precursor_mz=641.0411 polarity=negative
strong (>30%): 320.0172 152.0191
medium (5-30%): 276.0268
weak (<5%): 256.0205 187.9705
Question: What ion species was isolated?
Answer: [2M-H]-
Question: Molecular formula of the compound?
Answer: C12H13ClFNO4S
Question: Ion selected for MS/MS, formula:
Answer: C24H25Cl2F2N2O8S2-
Question: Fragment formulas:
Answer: 276.0268 C11H12ClFNO2S-, 152.0191 C4H7FNO2S-
Question: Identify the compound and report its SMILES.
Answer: Cc1c(Cl)cc(C(=O)O)cc1S(=O)(=O)N1CCC(F)C1
Question: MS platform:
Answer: Bruker timsTOF Pro 2
Question: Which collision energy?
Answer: stepped 20/40/60 eV
Question: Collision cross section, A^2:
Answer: 231.4
